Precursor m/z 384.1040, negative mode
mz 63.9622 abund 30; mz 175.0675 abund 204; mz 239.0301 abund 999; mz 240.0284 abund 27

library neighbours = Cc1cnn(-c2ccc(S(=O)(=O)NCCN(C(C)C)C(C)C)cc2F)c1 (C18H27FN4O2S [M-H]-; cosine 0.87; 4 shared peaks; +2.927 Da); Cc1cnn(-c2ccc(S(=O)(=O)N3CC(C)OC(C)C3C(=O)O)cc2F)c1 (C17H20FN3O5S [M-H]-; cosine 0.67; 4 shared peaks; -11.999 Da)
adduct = [M+HCOO]-
neutral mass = 339.1053
candidate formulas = C15H18FN3O3S (+1.5 ppm), C10H19ClFN7OS (+4.0 ppm), C9H19FN7O2PS (+4.5 ppm), C13H18ClN7S (+7.4 ppm); 75 CHNOPSFCl formulas within 10 ppm
formula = C15H18FN3O3S
smiles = CCNC(=O)CCS(=O)(=O)Cc1ccn(-c2cccc(F)c2)n1
instrument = Bruker timsTOF Pro 2
collision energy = 20 eV
ccs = 183.4
